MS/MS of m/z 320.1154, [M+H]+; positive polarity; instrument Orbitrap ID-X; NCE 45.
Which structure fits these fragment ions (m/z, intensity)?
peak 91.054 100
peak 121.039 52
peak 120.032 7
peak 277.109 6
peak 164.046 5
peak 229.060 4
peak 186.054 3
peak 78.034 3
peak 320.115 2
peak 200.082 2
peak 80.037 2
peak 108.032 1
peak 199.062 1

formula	C17H13N5O2
smiles	c1cc2c(=O)nc(Oc3cnn(Cc4ccccc4)c3)[nH]c2cn1
